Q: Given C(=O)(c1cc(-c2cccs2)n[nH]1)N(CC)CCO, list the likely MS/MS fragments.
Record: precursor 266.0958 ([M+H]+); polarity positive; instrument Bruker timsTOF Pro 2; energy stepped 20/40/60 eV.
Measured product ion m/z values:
72.081 : 8 <C4H10N+> / 77.039 : 6 / 90.092 : 4 <C4H12NO+> / 94.995 : 4 / 97.011 : 18 / 121.011 : 30 / 122.007 : 33 / 149.017 : 2 <C7H5N2S+> / 177.013 : 100 <C8H5N2OS+> / 221.038 : 3 <C10H9N2O2S+> / 248.086 : 8 <C12H14N3OS+> / 266.096 : 20 <C12H16N3O2S+>
CCS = 158.8
